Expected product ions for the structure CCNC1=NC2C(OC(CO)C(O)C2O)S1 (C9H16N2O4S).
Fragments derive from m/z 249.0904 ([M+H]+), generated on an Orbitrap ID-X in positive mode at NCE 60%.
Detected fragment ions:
strong (>30%): 157.043 171.059 101.017 59.990 84.044 143.064 129.048 88.022
medium (5-30%): 56.050 114.025 129.012 115.033
